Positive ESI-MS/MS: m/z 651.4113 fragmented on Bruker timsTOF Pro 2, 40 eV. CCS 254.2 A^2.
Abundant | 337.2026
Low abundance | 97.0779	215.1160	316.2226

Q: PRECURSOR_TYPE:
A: [2M+Na]+
Q: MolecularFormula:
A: C18H26N4O
Q: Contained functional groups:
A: urea, benzene ring, pyrazole
Q: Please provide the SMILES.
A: Cc1cc(C)cc(C(C)NC(=O)NC(C)c2cn(C)nc2C)c1
